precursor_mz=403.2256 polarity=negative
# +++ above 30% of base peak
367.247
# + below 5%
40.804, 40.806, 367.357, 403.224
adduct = [M+Cl]-
neutral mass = 368.2563
candidate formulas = C21H36O5 (-0.2 ppm), C12H30F2N10O (-2.8 ppm), C22H37FOS (+3.5 ppm); 14 CHNOPSFCl formulas within 5 ppm
formula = C21H36O5
precursor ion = C21H36ClO5-
fragments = 367.247 C21H35O5-
neutral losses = ClH (hydrogen chloride) to 367.247
smiles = CCCCCC(C)(O)C=CC1C(O)CC(O)C1CC=CCCCC(=O)O
name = Carboprost
instrument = Orbitrap ID-X
collision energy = NCE 15%
